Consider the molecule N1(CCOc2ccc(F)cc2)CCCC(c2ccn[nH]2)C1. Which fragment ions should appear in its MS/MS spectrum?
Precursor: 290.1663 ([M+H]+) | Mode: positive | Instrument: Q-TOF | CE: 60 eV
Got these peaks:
#Ion m/z	Abund	annotation
80.0500	0.24	C5H6N+
81.0447	0.59	C4H5N2+
92.0495	0.16	C6H6N+
95.0294	0.18	C6H4F+
95.0607	0.33	C5H7N2+
96.0811	0.28	C6H10N+
107.0613	0.41
108.0682	0.25	C6H8N2+
109.0450	0.23	C7H6F+
119.0607	1.00	C7H7N2+
120.0683	0.41	C7H8N2+
150.1032	0.19
